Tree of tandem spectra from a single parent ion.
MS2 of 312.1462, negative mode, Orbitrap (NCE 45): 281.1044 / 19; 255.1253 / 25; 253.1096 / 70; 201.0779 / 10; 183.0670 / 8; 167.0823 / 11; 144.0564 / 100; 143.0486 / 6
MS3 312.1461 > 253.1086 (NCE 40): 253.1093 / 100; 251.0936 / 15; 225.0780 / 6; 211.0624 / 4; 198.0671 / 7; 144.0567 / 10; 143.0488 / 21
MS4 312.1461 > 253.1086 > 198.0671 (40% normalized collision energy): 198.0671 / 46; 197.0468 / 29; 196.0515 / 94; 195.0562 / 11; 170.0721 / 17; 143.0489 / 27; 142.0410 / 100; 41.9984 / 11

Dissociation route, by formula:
C16H18N5O2- -(C2H5NO)-> C14H13N4O- -(C3H5N)-> C11H8N3O-
1. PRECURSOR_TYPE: [M-H]-
2. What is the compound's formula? C16H19N5O2
3. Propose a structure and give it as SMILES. CNC(=O)C1CCCCN1C(=O)c1cccc(-c2ncn[nH]2)c1
